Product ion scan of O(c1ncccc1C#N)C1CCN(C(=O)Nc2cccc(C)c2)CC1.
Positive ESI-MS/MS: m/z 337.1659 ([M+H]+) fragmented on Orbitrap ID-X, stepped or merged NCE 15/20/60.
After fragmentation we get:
>30%: 84.081 146.060 175.087 217.134
5-30%: 55.054 56.049 67.054 110.060 161.071 337.164
<5%: 42.034 121.040 230.093
